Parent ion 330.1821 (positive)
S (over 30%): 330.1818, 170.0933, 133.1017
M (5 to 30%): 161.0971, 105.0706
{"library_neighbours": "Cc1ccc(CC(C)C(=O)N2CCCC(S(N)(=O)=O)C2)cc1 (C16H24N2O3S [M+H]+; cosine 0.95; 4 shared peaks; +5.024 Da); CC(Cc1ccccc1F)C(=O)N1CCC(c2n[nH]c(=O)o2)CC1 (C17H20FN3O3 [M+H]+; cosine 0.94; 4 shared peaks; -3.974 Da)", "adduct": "[M+H]+", "candidate_formulas": "C15H30ClF2NS (-2.2 ppm), C18H23N3O3 (+2.7 ppm), C15H27ClF3NO (+4.5 ppm), C10H27N5O5S (+4.7 ppm); 35 CHNOPSFCl formulas within 10 ppm", "formula": "C18H23N3O3", "fragments": "170.0933 C7H12N3O2+; 161.0971 C11H13O+; 133.1017 C10H13+; 105.0706 C8H9+", "smiles": "Cc1ccccc1CC(C)C(=O)N1CCC(c2n[nH]c(=O)o2)CC1", "instrument": "Bruker timsTOF Pro 2", "collision_energy": "20 eV", "ccs": "177.8"}
